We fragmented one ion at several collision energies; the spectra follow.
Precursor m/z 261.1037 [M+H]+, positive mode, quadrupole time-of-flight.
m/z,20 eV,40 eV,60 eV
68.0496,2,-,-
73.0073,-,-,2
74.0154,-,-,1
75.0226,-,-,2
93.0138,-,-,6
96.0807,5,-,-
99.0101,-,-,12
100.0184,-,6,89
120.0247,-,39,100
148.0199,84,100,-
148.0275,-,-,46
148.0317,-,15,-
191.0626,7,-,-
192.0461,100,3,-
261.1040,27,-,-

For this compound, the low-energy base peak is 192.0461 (C10H7FNO2+) and the high-energy base peak is 120.0247 (C7H3FN+).
1. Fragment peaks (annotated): 192.0461 C10H7FNO2+; 148.0317 C9H5FO+; 148.0199 C8H3FNO+; 120.0247 C7H3FN+; 100.0184 C7H2N+; 99.0101 C7HN+
2. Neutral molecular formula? C14H13FN2O2
3. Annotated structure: N#Cc1cc(C(=O)N2CCOCC23CC3)ccc1F
